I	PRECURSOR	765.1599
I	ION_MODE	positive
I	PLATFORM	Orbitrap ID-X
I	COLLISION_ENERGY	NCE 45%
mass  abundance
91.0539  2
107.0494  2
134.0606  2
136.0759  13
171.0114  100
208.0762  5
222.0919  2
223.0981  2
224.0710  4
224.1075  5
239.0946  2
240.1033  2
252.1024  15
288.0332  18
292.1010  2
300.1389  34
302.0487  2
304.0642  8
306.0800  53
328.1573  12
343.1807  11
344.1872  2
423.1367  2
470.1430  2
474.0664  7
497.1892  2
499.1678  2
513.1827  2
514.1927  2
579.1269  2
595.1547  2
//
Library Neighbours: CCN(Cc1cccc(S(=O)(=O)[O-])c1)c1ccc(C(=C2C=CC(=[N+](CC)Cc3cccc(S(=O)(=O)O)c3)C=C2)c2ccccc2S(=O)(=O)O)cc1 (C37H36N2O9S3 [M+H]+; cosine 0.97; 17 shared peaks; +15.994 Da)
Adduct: [M]+
Formula: C37H37N2O10S3+
Precursor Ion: C37H37N2O10S3+
Fragments: 306.0800 C15H16NO4S+, 304.0642 C15H14NO4S+, 171.0114 C7H7O3S+
Smiles: C1=CC(=[N+](CC)Cc2cccc(S(=O)(=O)O)c2)C=CC1=C(c1ccc(N(CC)Cc2cccc(S(=O)(=O)O)c2)cc1)c1ccc(O)cc1S(=O)(=O)O
